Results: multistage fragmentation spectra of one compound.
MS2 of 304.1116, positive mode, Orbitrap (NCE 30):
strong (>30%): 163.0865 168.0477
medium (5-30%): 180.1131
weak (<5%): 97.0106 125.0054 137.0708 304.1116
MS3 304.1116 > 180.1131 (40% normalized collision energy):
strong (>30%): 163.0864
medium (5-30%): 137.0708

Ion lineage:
C15H18N3O2S+ -(C6H4OS)-> C9H14N3O+
What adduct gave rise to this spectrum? [M+H]+. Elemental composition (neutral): C15H17N3O2S. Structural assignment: O=C(Cc1cccs1)NCCn1nc2c(cc1=O)CCC2.
